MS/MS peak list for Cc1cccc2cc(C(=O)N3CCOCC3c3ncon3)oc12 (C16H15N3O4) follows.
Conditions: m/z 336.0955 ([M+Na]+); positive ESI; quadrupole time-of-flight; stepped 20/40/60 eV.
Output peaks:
     peak_mz       Height   assignment
======================================
     103.054            6        C8H7+
     140.059           17    C6H8N2O2+
     159.045           40     C10H7O2+
     171.115           11
     171.119            6
     194.101            5
     244.095           14
     336.097          100 C16H15N3NaO4+
CCS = 182.9
